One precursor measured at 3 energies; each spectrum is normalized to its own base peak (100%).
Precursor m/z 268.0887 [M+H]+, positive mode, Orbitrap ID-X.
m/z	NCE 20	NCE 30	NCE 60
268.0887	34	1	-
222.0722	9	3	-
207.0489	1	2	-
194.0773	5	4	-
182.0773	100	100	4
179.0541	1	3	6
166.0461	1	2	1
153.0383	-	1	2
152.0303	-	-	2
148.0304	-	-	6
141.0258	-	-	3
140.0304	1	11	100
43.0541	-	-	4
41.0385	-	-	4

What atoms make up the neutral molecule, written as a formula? C12H11F2N3O2
Q: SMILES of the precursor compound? CC(C)c1c(C(=O)O)nnn1-c1ccc(F)cc1F
